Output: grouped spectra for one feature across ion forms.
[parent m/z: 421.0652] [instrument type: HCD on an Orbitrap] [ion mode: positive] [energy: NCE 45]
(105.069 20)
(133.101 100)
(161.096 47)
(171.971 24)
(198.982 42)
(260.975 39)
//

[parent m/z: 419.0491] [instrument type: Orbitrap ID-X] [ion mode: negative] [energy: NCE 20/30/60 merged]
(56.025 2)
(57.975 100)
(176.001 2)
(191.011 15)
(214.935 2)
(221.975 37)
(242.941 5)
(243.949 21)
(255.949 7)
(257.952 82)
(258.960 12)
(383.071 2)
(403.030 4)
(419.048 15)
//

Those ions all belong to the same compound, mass 420.0579 from 421.0652 as [M+H]+; 420.0564 from 419.0491 as [M-H]-.
- Which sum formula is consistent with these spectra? C19H18Cl2N4OS
- Fragment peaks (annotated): from the [M+H]+ precursor, 260.975 C8H7Cl2N4S+; 161.096 C11H13O+; 133.101 C10H13+
- Structural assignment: Cc1cc(C)c(C(=O)CSc2nnc(-c3ccc(Cl)cc3Cl)n2N)c(C)c1
